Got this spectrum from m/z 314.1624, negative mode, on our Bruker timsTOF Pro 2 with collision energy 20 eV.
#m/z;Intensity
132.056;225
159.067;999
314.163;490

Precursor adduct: [M-H]-
Which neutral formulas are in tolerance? C16H21N5O2 (+0.5 ppm), C15H26ClN3O2 (-5.3 ppm), C9H26FN7S2 (+6.9 ppm); 23 CHNOPSFCl formulas within 10 ppm
Give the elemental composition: C16H21N5O2
What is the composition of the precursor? C16H20N5O2-
Lost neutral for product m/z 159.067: C8H13NO2
Give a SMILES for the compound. CC1(CNC(=O)Nc2cnn(-c3ccccc3)n2)CCCCO1
